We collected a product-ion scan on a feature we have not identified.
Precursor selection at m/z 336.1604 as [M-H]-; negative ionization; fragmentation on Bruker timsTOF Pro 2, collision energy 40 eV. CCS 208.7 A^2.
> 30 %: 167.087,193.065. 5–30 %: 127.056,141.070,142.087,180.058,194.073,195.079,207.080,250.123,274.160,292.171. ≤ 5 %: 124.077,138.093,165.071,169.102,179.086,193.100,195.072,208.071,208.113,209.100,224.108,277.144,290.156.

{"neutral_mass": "337.1678", "precursor_ion": "C21H22NO3-", "formula": "C21H23NO3", "groups": "carboxylic acid; amide; benzene ring; pyrrolidine", "smiles": "CC1CN(C(=O)C2CC2c2ccc3ccccc3c2)CC1CC(=O)O", "name": "rac-2-[(3R,4R)-4-methyl-1-[2-(naphthalen-2-yl)cyclopropanecarbonyl]pyrrolidin-3-yl]acetic acid"}
